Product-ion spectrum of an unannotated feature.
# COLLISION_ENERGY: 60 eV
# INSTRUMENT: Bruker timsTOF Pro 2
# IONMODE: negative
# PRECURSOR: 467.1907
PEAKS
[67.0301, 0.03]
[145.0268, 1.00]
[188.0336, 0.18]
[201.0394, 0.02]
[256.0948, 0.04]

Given [M+HCOO]-, one obtains M = 467.1907 - 44.9982 = 422.1925 Da.
Formula: C21H25F3N4O2, -1.1 ppm, RDBE 10 (one of 134 candidates at 10 ppm).
Assign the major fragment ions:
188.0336 C8H5F3NO-, loss of C14H21N3O3
145.0268 C7H4F3-, loss of C15H22N4O4
Our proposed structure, CC(CNC(=O)C1CCN(C(=O)c2ccc(C(F)(F)F)cc2)CC1)Cn1cccn1, matches the formula C21H25F3N4O2.
